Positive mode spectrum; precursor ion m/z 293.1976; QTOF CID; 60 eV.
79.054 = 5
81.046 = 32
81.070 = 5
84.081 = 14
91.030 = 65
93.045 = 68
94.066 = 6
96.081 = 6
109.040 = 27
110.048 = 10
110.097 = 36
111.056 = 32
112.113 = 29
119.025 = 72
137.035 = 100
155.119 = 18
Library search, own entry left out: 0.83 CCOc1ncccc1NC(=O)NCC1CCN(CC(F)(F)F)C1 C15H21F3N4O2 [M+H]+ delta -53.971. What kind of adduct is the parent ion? [M+H]+. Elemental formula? C15H24N4O2. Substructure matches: tertiary amine; urea; pyridine; piperidine. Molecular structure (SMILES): CCOc1ncccc1NC(=O)NCC1CCCN(C)C1. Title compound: 3-(2-ethoxypyridin-3-yl)-1-[(1-methylpiperidin-3-yl)methyl]urea.
